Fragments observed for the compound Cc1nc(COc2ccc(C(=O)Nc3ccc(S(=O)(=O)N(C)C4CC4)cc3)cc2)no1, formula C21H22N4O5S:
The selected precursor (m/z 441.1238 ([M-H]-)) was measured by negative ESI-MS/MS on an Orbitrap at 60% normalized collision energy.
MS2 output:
MAJOR	209.0483 / 210.0561 [C13H8NO2-]
MODERATE	226.0512 / 212.0354 / 343.0773 [C17H15N2O4S-] / 155.0044 / 211.0641 / 41.9981 [CNO-] / 93.0342 [C6H5O-] / 182.0612 [C12H8NO-] / 198.0561 / 167.0500
MINOR	107.0374 / 181.0537 / 213.0435 / 92.0265
